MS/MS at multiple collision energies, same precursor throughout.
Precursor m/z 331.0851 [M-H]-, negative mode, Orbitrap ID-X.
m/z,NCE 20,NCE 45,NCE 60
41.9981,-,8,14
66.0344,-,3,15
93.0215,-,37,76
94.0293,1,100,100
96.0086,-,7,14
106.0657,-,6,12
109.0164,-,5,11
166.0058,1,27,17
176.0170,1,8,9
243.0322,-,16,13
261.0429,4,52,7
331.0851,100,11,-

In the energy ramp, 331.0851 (C17H16ClN2O3-) starts as the base peak and 94.0293 (C5H4NO-) ends as it.
1. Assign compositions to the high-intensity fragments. 261.0429 C13H10ClN2O2-, 243.0322 C13H8ClN2O-, 166.0058 C8H5ClNO-, 106.0657 C7H8N-, 94.0293 C5H4NO-, 66.0344 C4H4N-, 41.9981 CNO-
2. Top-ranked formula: C17H17ClN2O3
3. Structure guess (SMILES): Cc1ccc(Cl)cc1NC(=O)c1ccnc(OC2CCOC2)c1
4. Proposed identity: N-(5-chloro-2-methylphenyl)-2-(oxolan-3-yloxy)pyridine-4-carboxamide
